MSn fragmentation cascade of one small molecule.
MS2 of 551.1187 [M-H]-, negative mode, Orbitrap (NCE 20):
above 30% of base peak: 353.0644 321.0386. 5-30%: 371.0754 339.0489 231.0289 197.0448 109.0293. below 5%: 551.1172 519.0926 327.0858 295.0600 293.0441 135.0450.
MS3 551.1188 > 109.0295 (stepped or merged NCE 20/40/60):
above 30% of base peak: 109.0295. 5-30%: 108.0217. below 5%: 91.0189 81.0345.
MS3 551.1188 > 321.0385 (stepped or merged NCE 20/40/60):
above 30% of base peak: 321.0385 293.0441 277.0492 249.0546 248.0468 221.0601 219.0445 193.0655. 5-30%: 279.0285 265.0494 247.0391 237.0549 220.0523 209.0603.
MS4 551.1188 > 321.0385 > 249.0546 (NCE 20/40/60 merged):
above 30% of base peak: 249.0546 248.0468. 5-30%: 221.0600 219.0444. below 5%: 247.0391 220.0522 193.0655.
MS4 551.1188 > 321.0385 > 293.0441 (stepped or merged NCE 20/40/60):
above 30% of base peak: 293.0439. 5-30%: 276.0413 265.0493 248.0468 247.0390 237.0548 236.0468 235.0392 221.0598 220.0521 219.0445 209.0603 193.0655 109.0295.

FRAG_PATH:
C28H23O12- -(C22H18O10)-> C6H5O2-
C28H23O12- -(C10H14O6)-> C18H9O6- -(C2O3)-> C16H9O3-
C28H23O12- -(C10H14O6)-> C18H9O6- -(CO)-> C17H9O5-
Q: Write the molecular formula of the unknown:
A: C28H24O12
Q: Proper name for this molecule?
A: Monomethyl lithospermate
Q: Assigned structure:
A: COC(=O)C1c2c(C=CC(=O)OC(Cc3ccc(O)c(O)c3)C(=O)O)ccc(O)c2OC1c1ccc(O)c(O)c1
